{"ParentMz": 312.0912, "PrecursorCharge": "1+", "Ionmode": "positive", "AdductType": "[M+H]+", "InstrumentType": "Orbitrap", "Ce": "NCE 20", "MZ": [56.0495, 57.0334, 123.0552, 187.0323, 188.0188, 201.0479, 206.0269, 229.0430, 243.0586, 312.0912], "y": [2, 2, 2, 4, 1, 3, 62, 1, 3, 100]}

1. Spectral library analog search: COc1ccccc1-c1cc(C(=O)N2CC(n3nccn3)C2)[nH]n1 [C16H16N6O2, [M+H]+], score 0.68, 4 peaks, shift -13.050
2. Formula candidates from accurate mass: C15H13N5OS (-0.5 ppm), C10H13F4N5S (+3.7 ppm), C14H17NO5S (+3.8 ppm), C12H14FN5O2S (-4.2 ppm), C12H19F2NO2S2 (+4.5 ppm); 26 CHNOPSFCl formulas within 5 ppm
3. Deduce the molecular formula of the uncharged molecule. C15H13N5OS
4. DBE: 12
5. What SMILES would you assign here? n1c(C(=O)N2CC(n3nccn3)C2)csc1-c1ccccc1
